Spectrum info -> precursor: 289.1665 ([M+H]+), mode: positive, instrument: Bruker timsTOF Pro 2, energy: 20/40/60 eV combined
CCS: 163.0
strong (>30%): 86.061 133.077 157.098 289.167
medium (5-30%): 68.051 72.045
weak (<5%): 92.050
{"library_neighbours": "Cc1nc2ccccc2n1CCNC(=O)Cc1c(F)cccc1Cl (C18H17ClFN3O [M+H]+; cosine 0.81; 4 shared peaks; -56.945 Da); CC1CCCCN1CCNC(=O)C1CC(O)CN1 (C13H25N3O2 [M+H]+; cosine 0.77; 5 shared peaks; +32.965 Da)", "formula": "C15H20N4O2", "fragments": "157.098 C7H13N2O2+, 133.077 C8H9N2+, 86.061 C4H8NO+, 72.045 C3H6NO+, 68.051 C4H6N+", "smiles": "Cc1nc2ccccc2n1CCNC(=O)C1CC(O)CN1"}
